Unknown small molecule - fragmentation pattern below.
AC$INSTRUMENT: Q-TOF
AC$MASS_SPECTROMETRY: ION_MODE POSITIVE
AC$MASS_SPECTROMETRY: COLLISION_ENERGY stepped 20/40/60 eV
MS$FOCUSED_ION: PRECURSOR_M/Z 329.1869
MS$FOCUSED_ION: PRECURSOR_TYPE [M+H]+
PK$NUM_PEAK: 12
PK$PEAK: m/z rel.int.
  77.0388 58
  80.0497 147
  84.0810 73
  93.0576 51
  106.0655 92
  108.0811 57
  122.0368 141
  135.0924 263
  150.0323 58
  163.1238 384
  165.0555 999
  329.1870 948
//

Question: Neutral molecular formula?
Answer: C19H24N2O3
Question: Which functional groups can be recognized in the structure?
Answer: amide; methoxy; benzene ring; pyridine
Question: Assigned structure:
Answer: CCC(c1ccncc1)N(CC)C(=O)c1ccc(OC)cc1OC
Question: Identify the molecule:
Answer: N-ethyl-2,4-dimethoxy-N-[1-(pyridin-4-yl)propyl]benzamide
